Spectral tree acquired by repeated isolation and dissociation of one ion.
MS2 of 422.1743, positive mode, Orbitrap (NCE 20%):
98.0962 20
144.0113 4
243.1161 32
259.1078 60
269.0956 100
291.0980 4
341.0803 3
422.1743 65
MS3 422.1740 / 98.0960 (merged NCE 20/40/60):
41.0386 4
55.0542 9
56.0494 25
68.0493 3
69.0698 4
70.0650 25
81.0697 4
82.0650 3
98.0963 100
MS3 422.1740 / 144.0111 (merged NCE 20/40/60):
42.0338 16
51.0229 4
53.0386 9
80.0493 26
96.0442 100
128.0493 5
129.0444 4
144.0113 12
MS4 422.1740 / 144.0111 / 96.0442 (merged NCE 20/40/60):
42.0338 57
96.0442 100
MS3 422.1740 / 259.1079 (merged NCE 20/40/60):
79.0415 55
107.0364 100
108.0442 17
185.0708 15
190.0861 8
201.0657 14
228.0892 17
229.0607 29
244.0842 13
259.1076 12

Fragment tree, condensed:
C20H28N3O5S+, minus C14H16N2O5S gives C6H12N+
C20H28N3O5S+, minus C15H22N2O3 gives C5H6NO2S+, minus OS gives C5H6NO+
C20H28N3O5S+, minus C6H13NO2S gives C14H15N2O3+
Q: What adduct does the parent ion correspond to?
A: [M+H]+
Q: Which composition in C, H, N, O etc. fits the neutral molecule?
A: C20H27N3O5S
Q: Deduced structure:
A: COc1ccc(OC)c(NC(=O)c2cc(S(=O)(=O)N3CCCC(C)C3)cn2C)c1
